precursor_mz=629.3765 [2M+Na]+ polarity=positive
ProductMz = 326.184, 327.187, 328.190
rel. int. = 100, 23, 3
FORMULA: C17H25N3O2
PRECURSOR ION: C34H50N6NaO4+
FRAGMENTS: 326.184 C17H25N3NaO2+
RDBE: 7
INSTRUMENT: Bruker timsTOF Pro 2
COLLISION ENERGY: 20/40/60 eV combined
CCS: 246.0
